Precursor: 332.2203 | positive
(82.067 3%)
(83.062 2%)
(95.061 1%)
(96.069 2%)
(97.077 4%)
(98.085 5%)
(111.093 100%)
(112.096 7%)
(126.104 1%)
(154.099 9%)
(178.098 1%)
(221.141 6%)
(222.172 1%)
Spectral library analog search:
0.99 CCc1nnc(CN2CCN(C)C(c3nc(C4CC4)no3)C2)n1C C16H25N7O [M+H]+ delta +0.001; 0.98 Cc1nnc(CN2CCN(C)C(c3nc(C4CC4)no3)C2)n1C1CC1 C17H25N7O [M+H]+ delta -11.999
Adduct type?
[M+H]+
Neutral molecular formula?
C16H25N7O
Notes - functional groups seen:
tertiary amine, piperazine
Molecular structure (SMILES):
CCn1c(C)nnc1CN1CCN(C)C(c2nc(C3CC3)no2)C1
Assigned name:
2-(3-cyclopropyl-1,2,4-oxadiazol-5-yl)-4-[(4-ethyl-5-methyl-4H-1,2,4-triazol-3-yl)methyl]-1-methylpiperazine
Which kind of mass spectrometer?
Bruker timsTOF Pro 2
Collision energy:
40 eV
Collision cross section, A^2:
179.5
